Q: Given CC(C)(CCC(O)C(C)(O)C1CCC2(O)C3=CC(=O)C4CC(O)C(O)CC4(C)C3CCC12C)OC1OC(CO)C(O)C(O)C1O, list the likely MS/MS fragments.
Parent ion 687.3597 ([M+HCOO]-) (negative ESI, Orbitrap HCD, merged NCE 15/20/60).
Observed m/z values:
59.0135 999 C2H3O2-
71.0135 521 C3H3O2-
83.0498 69 C5H7O-
85.0292 209 C4H5O2-
89.0241 269 C3H5O3-
101.0241 227 C4H5O3-
113.0241 157 C5H5O3-
159.1020 70 C8H15O3-
641.3517 193 C33H53O12-
